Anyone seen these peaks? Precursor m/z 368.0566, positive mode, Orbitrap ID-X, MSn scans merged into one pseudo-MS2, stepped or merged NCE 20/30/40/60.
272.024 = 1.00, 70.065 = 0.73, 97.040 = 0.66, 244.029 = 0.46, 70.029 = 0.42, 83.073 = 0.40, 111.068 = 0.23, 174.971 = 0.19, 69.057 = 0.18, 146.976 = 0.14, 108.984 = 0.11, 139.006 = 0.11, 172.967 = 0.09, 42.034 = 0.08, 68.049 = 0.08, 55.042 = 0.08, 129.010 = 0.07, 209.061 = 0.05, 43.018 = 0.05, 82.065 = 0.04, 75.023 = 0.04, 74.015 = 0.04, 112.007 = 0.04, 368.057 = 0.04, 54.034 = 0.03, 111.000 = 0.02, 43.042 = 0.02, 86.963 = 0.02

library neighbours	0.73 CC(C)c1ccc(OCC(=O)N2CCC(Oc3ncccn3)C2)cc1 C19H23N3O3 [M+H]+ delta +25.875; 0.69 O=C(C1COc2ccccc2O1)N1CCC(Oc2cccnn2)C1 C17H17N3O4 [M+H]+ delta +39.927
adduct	[M+H]+
candidate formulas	C16H15Cl2N3O3 (+0.8 ppm), C10H18ClF3N3O2PS (-1.3 ppm), C11H14FN3O8S (+2.1 ppm), C14H19ClFNO3S2 (+3.9 ppm); 69 CHNOPSFCl formulas within 5 ppm
formula	C16H15Cl2N3O3
fragments	272.024 C12H12Cl2NO2+; 244.029 C11H12Cl2NO+; 174.971 C7H5Cl2O+; 111.068 C6H9NO+; 97.040 C4H5N2O+; 83.073 C5H9N+; 70.065 C4H8N+; 70.029 C3H4NO+
smiles	O=C(COc1ccc(Cl)cc1Cl)N1CCC(Oc2ccncn2)C1
